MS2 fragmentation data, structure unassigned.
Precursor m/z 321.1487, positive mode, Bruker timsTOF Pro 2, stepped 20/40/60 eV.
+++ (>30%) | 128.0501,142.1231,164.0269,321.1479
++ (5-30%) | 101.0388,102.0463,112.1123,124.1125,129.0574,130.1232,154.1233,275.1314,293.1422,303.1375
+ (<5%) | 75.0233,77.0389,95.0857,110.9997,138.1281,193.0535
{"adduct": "[M+H]+", "precursor_ion": "C16H22ClN4O+", "diagnostic_ions": "77.0389 = phenyl", "formula": "C16H21ClN4O", "rdbe": "8", "groups": "alcohol, tertiary amine, benzene ring, pyrrolidine, aryl chloride", "smiles": "CCC1(CO)CCCN1Cc1cn(-c2ccc(Cl)cc2)nn1"}
